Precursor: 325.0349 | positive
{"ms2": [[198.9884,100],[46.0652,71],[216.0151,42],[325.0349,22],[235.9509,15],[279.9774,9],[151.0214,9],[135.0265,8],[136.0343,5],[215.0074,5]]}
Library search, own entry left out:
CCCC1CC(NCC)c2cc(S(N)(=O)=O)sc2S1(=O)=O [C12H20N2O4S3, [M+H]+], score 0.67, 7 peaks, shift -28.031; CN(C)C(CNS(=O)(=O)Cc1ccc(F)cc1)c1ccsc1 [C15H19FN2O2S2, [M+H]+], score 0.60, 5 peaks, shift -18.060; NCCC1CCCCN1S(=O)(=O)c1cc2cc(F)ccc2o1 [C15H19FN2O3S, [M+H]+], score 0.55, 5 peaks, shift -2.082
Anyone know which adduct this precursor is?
[M+H]+
What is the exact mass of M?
324.0272
Elemental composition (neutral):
C10H16N2O4S3
Formula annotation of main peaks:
216.0151 C8H10NO2S2+; 198.9884 C8H7O2S2+; 46.0652 C2H8N+
Record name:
dorzolamide
Candidate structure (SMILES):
CCNC1CC(C)S(=O)(=O)c2sc(S(N)(=O)=O)cc21
Instrument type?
Orbitrap ID-X
Which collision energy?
20% (normalized)
